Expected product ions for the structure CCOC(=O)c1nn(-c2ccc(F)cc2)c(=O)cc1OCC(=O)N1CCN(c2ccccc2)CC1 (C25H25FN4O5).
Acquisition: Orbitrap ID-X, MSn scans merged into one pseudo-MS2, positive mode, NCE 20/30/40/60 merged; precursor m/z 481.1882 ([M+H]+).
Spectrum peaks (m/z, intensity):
strong (>30%): 481.1881 435.1466 160.0997 159.0917
medium (5-30%): 407.1518 201.1023 173.1074 132.0809 131.0729 117.0572 91.0541 77.0384
